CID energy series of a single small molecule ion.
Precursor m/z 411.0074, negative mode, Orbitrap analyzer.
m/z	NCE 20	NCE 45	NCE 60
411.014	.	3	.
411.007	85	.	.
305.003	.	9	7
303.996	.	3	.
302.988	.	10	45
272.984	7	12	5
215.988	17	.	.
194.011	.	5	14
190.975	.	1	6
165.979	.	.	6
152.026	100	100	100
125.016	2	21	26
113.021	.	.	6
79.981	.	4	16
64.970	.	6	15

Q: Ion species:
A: [M-H]-
Q: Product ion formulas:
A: 215.988 C8H7ClNO2S-, 194.011 C9H8NS2-, 125.016 C7H6Cl-, 79.981 H2NO2S-, 64.970 HO2S-
Q: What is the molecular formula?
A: C17H17ClN2O2S3
Q: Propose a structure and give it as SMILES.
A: Cc1csc(-c2cc(S(=O)(=O)NCCc3ccc(Cl)cc3)c(C)s2)n1
